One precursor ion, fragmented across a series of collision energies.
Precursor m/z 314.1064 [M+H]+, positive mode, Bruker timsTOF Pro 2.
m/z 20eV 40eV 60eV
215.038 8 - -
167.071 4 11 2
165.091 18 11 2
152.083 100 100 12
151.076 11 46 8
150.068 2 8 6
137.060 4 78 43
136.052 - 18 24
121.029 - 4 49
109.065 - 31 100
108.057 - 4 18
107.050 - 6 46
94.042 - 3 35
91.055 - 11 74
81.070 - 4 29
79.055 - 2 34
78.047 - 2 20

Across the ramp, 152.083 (C9H12O2+) is the base peak at the low end and 109.065 (C7H9O+) at the high end.
So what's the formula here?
C14H19NO5S
Write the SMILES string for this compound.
COc1cc(C)c(S(=O)(=O)CC(=O)NC2CC2)cc1OC
